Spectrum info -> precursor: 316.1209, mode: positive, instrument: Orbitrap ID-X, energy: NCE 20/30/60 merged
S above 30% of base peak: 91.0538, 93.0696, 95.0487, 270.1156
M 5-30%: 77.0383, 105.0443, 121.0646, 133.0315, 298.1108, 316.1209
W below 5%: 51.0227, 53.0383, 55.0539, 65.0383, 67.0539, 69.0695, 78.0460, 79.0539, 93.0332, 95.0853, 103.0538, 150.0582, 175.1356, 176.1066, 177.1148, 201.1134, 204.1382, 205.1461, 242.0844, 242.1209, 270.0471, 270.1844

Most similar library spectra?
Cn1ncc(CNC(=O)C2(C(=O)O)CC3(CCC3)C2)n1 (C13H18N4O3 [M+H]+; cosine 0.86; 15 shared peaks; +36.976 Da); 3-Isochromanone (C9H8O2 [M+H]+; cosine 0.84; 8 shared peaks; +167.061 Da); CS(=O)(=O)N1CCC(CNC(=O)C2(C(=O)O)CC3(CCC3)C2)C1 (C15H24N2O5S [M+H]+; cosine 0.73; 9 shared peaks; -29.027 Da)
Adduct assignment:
[M+H]+
Candidate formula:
C14H21NO5S
What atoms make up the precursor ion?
C14H22NO5S+
Annotate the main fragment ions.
298.1108 C14H20NO4S+; 270.1156 C13H20NO3S+; 133.0315 C5H9O2S+; 121.0646 C8H9O+; 95.0487 C6H7O+; 93.0696 C7H9+; 91.0538 C7H7+; 77.0383 C6H5+
Unsaturation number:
5
Please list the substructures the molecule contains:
carboxylic acid; amide; sulfone
Structure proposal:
C(NC(=O)C1(C(=O)O)CC2(CCC2)C1)C1CCS(=O)(=O)C1
